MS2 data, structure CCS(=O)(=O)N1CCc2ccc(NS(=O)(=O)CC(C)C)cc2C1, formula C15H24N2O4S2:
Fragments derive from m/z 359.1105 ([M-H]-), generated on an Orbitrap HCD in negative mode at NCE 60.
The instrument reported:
63.9619/202
93.0009/736
121.0322/69
144.0687/67
145.0764/81
238.0773/1000
239.0859/164
265.1006/694
